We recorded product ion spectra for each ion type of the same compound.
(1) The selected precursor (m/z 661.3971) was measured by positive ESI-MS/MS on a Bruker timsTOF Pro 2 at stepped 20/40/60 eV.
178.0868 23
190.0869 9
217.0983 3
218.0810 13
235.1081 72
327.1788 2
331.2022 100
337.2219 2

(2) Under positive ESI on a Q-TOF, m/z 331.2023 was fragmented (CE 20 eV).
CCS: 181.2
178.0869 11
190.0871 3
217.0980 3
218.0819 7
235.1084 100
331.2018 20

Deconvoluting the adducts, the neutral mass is 330.1949 from 661.3971 as [2M+H]+, 330.1950 from 331.2023 as [M+H]+.
FORMULA: C19H26N2O3
FRAGMENTS: from the [M+H]+ precursor, 235.1084 C12H15N2O3+, 218.0819 C12H12NO3+, 190.0871 C11H12NO2+, 178.0869 C10H12NO2+
SMILES: O=C(COc1cccc(N2CCCC2=O)c1)NC1CCCCCC1
